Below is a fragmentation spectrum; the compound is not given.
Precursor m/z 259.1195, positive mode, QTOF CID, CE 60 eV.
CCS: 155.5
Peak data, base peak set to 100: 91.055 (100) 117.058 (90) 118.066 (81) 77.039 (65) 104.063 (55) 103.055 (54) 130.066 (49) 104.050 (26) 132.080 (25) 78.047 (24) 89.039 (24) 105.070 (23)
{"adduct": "[M+H]+", "diagnostic_ions": "91.055 = benzyl/tropylium; 77.039 = phenyl", "formula": "C13H14N4O2", "groups": "lactam; aniline nitrogen; benzene ring", "smiles": "Cc1noc(CNc2ccc3c(c2)C(=O)NCC3)n1"}
